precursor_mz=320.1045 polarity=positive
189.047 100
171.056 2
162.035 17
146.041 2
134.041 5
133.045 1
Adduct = [M+H]+
Neutral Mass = 319.0968
Candidate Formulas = C15H20ClF2NS (-0.3 ppm), C15H14FN3O4 (+1.2 ppm), C13H19FNO5P (-4.0 ppm); 60 CHNOPSFCl formulas within 10 ppm
Formula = C15H14FN3O4
Fragments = 189.047 C10H6FN2O+
Smiles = O=C(O)C1CN(C(=O)c2c[nH]nc2-c2ccc(F)cc2)CCO1
Instrument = Bruker timsTOF Pro 2
Collision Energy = 40 eV
Ccs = 168.3
